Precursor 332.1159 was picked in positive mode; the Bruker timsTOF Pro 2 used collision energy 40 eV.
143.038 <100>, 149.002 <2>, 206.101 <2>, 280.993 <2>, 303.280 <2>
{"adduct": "[M+H-H2O]+", "neutral_mass": "349.1193", "formula": "C17H20ClN3O3", "smiles": "Cc1nn(CC(=O)N2CCOc3ccccc3C2CO)c(C)c1Cl"}
